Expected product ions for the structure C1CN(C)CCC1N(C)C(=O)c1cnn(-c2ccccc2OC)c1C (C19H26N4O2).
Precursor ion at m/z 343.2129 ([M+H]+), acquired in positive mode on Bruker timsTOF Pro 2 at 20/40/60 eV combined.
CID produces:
# large
215.0829 [C12H11N2O2+]
# medium
98.0969 [C6H12N+], 172.0640 [C10H8N2O+], 183.0564 [C11H7N2O+], 200.0591 [C11H8N2O2+], 343.2134 [C19H27N4O2+]
# small
143.0614 [C9H7N2+], 144.0683 [C9H8N2+]
